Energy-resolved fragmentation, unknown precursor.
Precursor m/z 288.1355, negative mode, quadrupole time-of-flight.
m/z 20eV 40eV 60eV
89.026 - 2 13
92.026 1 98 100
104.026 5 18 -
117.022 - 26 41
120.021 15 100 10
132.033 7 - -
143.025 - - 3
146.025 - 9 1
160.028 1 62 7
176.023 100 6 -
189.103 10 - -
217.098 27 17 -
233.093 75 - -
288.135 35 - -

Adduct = [M-H]-
Formula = C15H19N3O3
Smiles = CCc1nonc1NC(=O)c1ccc(OCC(C)C)cc1
